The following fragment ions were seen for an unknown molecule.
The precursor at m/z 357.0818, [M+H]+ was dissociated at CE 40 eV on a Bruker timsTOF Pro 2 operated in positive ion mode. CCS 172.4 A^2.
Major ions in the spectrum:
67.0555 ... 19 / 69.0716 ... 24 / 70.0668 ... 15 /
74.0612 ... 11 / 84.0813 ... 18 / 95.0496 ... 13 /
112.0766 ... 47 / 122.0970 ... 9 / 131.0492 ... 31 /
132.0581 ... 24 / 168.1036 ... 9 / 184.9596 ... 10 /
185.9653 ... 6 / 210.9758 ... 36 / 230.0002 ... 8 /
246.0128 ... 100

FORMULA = C15H21BrN2O3
SMILES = NC1CCCC1C(=O)NCC(O)COc1ccccc1Br
